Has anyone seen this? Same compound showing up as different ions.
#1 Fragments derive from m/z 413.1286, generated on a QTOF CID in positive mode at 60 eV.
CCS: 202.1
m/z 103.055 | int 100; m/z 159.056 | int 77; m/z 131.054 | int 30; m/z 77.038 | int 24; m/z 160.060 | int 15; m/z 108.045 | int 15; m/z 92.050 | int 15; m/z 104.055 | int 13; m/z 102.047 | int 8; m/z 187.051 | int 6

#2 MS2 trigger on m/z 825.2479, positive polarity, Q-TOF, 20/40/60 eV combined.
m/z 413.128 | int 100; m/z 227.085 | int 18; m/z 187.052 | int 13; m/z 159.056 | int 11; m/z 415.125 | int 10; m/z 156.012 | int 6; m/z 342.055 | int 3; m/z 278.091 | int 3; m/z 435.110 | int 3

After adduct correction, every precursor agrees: 412.1213 from 413.1286 as [M+H]+; 412.1203 from 825.2479 as [2M+H]+.
Formula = C20H20N4O4S
Fragments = from the [2M+H]+ precursor, 413.128 C20H21N4O4S+; 227.085 C10H15N2O2S+; 159.056 C9H7N2O+; 156.012 C6H6NO2S+
Smiles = O=C(Cc1n[nH]c(=O)c2ccccc12)Nc1ccc(S(=O)(=O)N2CCCC2)cc1
